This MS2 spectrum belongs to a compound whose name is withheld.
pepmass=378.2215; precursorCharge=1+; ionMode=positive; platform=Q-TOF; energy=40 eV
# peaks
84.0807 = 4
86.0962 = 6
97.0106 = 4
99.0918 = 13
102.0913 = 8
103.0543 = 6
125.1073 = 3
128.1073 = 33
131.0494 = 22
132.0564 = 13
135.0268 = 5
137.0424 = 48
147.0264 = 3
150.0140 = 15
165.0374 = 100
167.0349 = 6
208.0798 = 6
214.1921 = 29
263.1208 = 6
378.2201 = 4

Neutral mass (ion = [M+H]+): 378.2215 - 1.0073 = 377.2142 Da.
44 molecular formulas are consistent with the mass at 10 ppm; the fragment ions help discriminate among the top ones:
C20H31N3O2S +1.4 ppm, 98%
C12H27N9O5 +1.9 ppm, 85%
C17H29F2N3O4 +4.3 ppm, 85%
C13H28FN9OS +5.5 ppm, 91%
Fragment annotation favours C20H31N3O2S, with a +1.4 ppm error and RDBE of 7.
Can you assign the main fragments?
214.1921 C11H24N3O+, loss of C9H8OS
165.0374 C9H9OS+, loss of C11H23N3O
137.0424 C8H9S+, loss of C12H23N3O2
128.1073 C7H14NO+, loss of C13H18N2OS
99.0918 C5H11N2+, loss of C15H21NO2S
Explained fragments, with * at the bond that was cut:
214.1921 *N1CCN(CC2CN(CC)CCO2)CC1
165.0374 *C(=O)C1CC1c1sccc1C
137.0424 *C1CC1c1sccc1C
128.1073 *CC1CN(CC)CCO1
Confirmed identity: 4-ethyl-2-({4-[2-(3-methylthiophen-2-yl)cyclopropanecarbonyl]piperazin-1-yl}methyl)morpholine, C20H31N3O2S, CCN1CCOC(CN2CCN(C(=O)C3CC3c3sccc3C)CC2)C1
